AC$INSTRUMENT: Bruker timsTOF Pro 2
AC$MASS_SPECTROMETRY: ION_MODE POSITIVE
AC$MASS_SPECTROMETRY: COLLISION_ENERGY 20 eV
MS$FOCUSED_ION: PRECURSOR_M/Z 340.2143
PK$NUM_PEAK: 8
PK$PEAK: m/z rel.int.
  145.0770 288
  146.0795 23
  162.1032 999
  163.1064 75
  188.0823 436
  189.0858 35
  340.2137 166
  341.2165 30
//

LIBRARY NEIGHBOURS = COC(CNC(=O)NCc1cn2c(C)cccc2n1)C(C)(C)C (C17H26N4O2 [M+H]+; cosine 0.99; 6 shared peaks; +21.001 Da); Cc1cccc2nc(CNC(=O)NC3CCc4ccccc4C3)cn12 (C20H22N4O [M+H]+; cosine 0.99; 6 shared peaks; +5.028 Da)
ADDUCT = [M+H]+
NEUTRAL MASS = 339.2059
CANDIDATE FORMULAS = C11H27ClFN9 (+2.4 ppm), C19H25N5O (+3.3 ppm), C15H30FNO6 (+3.9 ppm), C14H31FN3O3P (-5.0 ppm), C16H31F2NO2S (+7.9 ppm); 20 CHNOPSFCl formulas within 10 ppm
FORMULA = C19H25N5O
NAME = 3-[4-(1-methyl-1H-pyrrol-2-yl)butan-2-yl]-1-({5-methylimidazo[1,2-a]pyridin-2-yl}methyl)urea
SMILES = Cc1cccc2nc(CNC(=O)NC(C)CCc3cccn3C)cn12
